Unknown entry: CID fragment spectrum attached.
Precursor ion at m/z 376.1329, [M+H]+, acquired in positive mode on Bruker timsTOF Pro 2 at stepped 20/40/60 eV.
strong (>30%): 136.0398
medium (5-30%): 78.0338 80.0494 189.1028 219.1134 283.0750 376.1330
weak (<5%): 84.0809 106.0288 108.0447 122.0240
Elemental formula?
C18H21N3O4S
Structure, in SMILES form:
c1(OC)ncccc1C(=O)N1CCCC(S(=O)(=O)Nc2ccccc2)C1
